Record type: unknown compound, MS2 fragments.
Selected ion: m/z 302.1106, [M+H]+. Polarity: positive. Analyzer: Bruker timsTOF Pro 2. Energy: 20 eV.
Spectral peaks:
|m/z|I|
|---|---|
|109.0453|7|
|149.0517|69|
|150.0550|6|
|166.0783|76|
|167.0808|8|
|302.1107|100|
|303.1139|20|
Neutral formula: C16H13F2N3O
Molecular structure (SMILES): O=C(Cc1ccccc1F)NCc1nc2cc(F)ccc2[nH]1
